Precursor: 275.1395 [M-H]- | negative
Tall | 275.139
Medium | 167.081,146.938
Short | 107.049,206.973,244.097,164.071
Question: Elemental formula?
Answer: C15H20N2O3
Question: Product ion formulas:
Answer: 244.097 C14H14NO3-, 167.081 C8H11N2O2-, 164.071 C9H10NO2-, 107.049 C7H7O-
Question: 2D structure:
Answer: CNC(=O)C1CCCCN1C(=O)c1ccc(C)c(O)c1
Question: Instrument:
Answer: Orbitrap ID-X
Question: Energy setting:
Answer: 20% (normalized)
